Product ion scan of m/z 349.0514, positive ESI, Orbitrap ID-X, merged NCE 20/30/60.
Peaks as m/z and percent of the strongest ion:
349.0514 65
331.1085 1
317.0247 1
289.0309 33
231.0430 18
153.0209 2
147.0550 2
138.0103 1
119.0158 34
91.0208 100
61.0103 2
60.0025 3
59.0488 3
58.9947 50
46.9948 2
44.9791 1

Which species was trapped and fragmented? [M+H]+. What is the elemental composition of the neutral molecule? C15H13ClN4O2S. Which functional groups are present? ester, methoxy, thioether, benzene ring, aryl chloride. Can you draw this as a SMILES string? COC(=O)C(C)Sc1ccc2nnc(-c3ccc(Cl)cc3)n2n1.
